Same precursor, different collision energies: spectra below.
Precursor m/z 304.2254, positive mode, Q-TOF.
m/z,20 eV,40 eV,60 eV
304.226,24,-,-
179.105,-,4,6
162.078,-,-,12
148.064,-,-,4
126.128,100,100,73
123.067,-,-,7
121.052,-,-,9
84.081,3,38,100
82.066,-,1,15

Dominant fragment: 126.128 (C8H16N+) at low energy, 84.081 (C5H10N+) at high energy.
Adduct: [M+H]+
Fragments: 162.078 C7H8N5+; 126.128 C8H16N+; 84.081 C5H10N+; 82.066 C5H8N+
Formula: C15H25N7
Smiles: CC(C)N1CCC(N(C)c2nc(N)c3cnn(C)c3n2)CC1
